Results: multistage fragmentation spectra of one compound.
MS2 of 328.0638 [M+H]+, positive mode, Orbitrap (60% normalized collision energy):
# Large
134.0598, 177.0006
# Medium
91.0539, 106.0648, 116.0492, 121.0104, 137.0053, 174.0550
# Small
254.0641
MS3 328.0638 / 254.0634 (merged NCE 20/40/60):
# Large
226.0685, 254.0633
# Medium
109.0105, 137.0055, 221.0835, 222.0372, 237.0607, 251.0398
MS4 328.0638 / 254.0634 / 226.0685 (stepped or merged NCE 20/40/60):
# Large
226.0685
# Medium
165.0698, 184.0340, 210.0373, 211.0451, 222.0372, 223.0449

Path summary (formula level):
C17H14NO4S+, minus C2H2O3 gives C15H12NOS+, minus CO gives C14H12NS+
Question: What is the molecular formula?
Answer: C17H13NO4S
Question: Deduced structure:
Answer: Cn1c(=O)c(Sc2ccccc2C(=O)O)c(O)c2ccccc21
